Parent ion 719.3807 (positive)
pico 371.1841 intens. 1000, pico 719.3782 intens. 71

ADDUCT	[2M+Na]+
NEUTRAL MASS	348.1950
FORMULA	C21H24N4O
FRAGMENTS	371.1841 C21H24N4NaO+
INSTRUMENT	Bruker timsTOF Pro 2
COLLISION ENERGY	20 eV
CCS	279.2
